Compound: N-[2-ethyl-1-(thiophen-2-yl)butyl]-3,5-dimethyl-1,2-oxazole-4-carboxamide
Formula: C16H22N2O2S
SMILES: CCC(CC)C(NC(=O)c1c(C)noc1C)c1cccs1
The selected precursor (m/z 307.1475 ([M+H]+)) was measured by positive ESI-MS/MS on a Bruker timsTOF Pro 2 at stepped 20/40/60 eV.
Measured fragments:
strong (>30%): 97.011 307.148
medium (5-30%): 82.029 111.027 124.039 125.043 141.066 167.091
weak (<5%): 99.008 153.067
CCS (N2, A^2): 177.1
